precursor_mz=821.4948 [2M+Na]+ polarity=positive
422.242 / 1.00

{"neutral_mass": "399.2522", "formula": "C23H33N3O3", "precursor_ion": "C46H66N6NaO6+", "fragments": "422.242 C23H33N3NaO3+", "instrument": "Bruker timsTOF Pro 2", "collision_energy": "60 eV", "ccs": "283.4"}
